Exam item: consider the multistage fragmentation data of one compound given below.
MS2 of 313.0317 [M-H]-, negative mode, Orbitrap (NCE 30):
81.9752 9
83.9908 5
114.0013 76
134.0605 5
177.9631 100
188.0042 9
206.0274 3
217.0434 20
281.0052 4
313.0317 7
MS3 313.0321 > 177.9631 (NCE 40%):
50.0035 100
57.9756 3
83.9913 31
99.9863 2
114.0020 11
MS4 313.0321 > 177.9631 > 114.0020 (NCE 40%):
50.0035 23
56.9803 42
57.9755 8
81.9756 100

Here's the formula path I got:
C12H13N2O4S2- -(C8H9NO)-> C4H4NO3S2- -(O2S)-> C4H4NOS-
Assigned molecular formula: C12H14N2O4S2. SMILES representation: CCN(c1cccc(O)c1)S(=O)(=O)c1csnc1OC.
